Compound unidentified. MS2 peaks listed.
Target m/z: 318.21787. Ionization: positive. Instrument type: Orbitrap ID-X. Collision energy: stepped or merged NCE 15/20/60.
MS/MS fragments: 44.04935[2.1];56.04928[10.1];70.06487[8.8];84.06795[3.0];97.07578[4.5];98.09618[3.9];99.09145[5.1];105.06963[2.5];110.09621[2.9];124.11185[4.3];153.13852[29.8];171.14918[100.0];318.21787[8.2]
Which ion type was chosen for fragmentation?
[M+H]+
Which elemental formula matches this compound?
C18H27N3O2
Which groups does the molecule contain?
alcohol; tertiary amine; urea; benzene ring; piperazine
Tentative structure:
O=C(NCCc1ccccc1)N1CCN(CC(O)C2CC2)CC1
